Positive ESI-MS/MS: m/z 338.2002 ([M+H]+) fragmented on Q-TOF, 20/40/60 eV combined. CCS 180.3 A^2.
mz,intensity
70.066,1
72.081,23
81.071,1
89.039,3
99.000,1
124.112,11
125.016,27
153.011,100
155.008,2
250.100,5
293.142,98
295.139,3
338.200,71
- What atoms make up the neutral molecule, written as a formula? C18H28ClN3O
- Functional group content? amide; tertiary amine; benzene ring; piperidine; aryl chloride
- Any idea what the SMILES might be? Cc1cccc(C(=O)NCC2CCN(CCN(C)C)CC2)c1Cl
